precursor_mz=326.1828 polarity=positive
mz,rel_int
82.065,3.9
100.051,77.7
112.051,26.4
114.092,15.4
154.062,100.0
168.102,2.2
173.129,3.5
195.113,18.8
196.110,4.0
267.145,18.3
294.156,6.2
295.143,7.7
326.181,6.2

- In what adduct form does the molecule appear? [M+H]+
- Theoretical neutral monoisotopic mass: 325.1750
- Formulas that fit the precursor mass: C14H23N5O4 (+1.6 ppm), C9H24ClN9O2 (+4.2 ppm), C14H23F4N3O (-6.8 ppm), C13H26F2N3O2P (+7.5 ppm); 25 CHNOPSFCl formulas within 10 ppm
- Candidate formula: C14H23N5O4
- What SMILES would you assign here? C1(COC)(C(=O)NC)CCCN1C(=O)CCn1ncn(C)c1=O
- MS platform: Bruker timsTOF Pro 2
- Which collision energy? stepped 20/40/60 eV
- Collision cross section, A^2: 169.4
